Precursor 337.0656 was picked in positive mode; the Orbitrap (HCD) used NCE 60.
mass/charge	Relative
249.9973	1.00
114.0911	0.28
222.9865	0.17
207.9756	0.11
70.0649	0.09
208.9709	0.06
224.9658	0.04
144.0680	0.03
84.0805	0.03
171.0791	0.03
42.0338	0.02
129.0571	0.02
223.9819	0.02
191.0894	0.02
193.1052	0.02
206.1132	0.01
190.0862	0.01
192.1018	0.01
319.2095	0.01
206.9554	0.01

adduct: [M+H]+
neutral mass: 336.0586
neutral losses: C4H9NO (morpholine) to 249.9973
formula: C14H17BrN4O
groups: tertiary amine; aniline nitrogen; benzene ring; morpholine; pyrimidine; aryl bromide
smiles: n1cc2cc(Br)ccc2nc1NCCN1CCOCC1
